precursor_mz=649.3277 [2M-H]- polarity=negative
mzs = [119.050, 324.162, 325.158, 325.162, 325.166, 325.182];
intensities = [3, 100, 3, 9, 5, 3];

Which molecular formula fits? C20H23NO3
Peak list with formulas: 324.162 C20H22NO3-
What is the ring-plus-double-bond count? 10
Groups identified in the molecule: amide; phenol; methoxy; benzene ring
Enter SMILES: COc1cccc(C(C)CC(=O)N2CCc3ccc(O)cc3C2)c1
Instrument: Bruker timsTOF Pro 2
Which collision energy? 20/40/60 eV combined
CCS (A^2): 253.5
